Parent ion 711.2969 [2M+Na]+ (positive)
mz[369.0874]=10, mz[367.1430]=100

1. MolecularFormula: C19H21FN2O3
2. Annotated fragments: 367.1430 C19H21FN2NaO3+
3. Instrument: Bruker timsTOF Pro 2
4. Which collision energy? 20 eV
5. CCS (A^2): 254.0
